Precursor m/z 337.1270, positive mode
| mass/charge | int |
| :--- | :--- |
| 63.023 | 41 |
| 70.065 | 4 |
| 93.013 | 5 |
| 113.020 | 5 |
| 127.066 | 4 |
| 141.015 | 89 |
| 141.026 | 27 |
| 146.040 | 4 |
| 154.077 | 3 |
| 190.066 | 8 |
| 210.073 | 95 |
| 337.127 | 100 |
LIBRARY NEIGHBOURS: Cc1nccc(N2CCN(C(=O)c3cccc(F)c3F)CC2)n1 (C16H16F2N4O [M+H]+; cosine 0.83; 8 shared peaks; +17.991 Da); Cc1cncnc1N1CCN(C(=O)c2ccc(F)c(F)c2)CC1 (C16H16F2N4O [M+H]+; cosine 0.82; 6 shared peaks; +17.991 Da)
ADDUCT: [M+H]+
FORMULA: C16H15F3N4O
FRAGMENTS: 210.073 C11H10F2NO+; 190.066 C11H9FNO+; 146.040 C9H5FN+; 141.015 C7H3F2O+; 113.020 C6H3F2+; 93.013 C6H2F+; 70.065 C4H8N+
SMILES: Cc1ncnc(N2CCN(C(=O)c3c(F)cccc3F)CC2)c1F
NAME: 4-[4-(2,6-difluorobenzoyl)piperazin-1-yl]-5-fluoro-6-methylpyrimidine
INSTRUMENT: Orbitrap ID-X, MSn scans merged into one pseudo-MS2
COLLISION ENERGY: merged NCE 20/40/45/60
